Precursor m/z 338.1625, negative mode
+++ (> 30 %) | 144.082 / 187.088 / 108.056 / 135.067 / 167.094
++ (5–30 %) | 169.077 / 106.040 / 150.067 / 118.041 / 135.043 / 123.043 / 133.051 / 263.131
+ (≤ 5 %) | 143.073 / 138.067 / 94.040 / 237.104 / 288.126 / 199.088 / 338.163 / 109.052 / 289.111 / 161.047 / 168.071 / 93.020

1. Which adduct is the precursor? [M-H]-
2. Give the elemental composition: C18H21N5O2
3. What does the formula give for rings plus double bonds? 11
4. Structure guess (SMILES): COC1CC(c2ncn[nH]2)N(C(=O)c2cc3c(C)cc(C)cc3[nH]2)C1
5. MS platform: Bruker timsTOF Pro 2
6. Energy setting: 40 eV
7. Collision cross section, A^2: 186.7
